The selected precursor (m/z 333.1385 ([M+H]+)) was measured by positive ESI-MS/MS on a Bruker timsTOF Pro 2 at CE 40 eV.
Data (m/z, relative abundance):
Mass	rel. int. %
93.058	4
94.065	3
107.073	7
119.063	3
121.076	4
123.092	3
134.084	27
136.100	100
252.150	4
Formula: C16H20N4O2S
Groups: aniline nitrogen, sulfonamide, benzene ring, pyridine
Smiles: CN(C)c1cc(CN2CCc3ccc(S(N)(=O)=O)cc32)ccn1
